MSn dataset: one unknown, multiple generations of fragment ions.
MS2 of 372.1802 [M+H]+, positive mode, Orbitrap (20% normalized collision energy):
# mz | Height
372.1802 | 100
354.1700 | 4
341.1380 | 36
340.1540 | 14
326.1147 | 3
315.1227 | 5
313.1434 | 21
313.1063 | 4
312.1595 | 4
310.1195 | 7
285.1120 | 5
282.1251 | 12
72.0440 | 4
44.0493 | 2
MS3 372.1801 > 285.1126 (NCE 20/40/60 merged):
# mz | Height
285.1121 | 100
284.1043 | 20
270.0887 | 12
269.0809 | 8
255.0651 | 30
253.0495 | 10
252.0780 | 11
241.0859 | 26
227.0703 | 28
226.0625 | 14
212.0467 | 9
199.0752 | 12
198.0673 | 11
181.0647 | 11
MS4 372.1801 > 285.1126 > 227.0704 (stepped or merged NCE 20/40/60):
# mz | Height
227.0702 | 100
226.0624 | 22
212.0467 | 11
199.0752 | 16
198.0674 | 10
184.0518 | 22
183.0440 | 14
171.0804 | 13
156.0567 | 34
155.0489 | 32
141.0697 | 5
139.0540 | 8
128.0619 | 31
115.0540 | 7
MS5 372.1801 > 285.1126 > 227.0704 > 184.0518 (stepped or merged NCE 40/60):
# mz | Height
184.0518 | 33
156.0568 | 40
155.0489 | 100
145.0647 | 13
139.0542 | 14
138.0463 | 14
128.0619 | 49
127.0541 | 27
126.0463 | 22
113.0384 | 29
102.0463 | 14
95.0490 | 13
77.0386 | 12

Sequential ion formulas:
C21H26NO5+ -(C4H9NO)-> C17H17O4+ -(C3H6O)-> C14H11O3+ -(C2H3O)-> C12H8O2+
Empirical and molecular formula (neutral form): C21H25NO5
Identify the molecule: Demecolcine
Any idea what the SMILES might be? CNC1CCc2cc(OC)c(OC)c(OC)c2-c2ccc(OC)c(=O)cc21
Family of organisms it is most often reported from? Colchicaceae
